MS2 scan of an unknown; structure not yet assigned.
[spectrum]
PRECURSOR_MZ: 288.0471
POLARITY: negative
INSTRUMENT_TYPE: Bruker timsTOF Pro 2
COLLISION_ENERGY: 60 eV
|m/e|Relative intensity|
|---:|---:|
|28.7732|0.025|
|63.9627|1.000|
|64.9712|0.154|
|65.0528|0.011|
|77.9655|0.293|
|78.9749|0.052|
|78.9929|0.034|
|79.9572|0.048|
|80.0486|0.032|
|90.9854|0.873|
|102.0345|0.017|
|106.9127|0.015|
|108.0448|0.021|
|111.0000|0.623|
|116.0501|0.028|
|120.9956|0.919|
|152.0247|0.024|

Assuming [M-H]-, what neutral mass results? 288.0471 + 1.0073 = 289.0544 Da.
How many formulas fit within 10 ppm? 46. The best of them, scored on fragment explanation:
C12H16ClNO3S +1.5 ppm, 98%
C11H16NO4PS +2.1 ppm, 99%
C10H12FN3O4S +3.9 ppm, 98%
The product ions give C12H16ClNO3S and C11H16NO4PS the same support; formula: C12H16ClNO3S (+1.5 ppm, RDBE 5).
Product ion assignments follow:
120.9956 C3H5O3S-, loss of C9H10ClN
111.0000 C6H4Cl-, loss of C6H11NO3S
90.9854 C2H3O2S-, loss of C10H12ClNO
77.9655 NO2S-, loss of C12H15ClO
63.9627 O2S-, loss of C12H15ClNO
Bond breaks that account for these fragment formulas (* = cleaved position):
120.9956 *S(=O)(=O)C1COC1
111.0000 *c1ccc(Cl)cc1
77.9655 *NS(*)(=O)=O
Formula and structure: C12H16ClNO3S; c1(C(C)(C)NS(=O)(=O)C2COC2)ccc(Cl)cc1
